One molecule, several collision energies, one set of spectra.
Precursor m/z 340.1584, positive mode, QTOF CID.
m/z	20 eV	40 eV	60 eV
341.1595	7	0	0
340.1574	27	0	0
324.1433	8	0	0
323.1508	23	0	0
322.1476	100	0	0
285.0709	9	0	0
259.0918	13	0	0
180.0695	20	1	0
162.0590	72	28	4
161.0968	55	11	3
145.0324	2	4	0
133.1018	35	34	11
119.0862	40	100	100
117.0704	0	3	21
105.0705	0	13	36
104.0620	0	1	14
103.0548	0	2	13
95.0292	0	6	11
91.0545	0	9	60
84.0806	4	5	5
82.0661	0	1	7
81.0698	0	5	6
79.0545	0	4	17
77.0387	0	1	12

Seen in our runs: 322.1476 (C17H24NO3S+) tops the low-energy scan, 119.0862 (C9H11+) tops the high-energy scan.
Adduct: [M+H]+
Fragments: 322.1476 C17H24NO3S+; 180.0695 C6H14NO3S+; 162.0590 C6H12NO2S+; 161.0968 C11H13O+; 133.1018 C10H13+; 119.0862 C9H11+; 117.0704 C9H9+; 105.0705 C8H9+
Formula: C17H25NO4S
Smiles: CCc1ccc(CCC(=O)NCC2(O)CCS(=O)(=O)CC2)cc1
